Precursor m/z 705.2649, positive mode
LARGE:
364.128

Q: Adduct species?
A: [2M+Na]+
Q: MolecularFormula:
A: C18H19N3O4
Q: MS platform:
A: Bruker timsTOF Pro 2
Q: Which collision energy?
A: 40 eV
Q: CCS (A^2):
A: 254.1
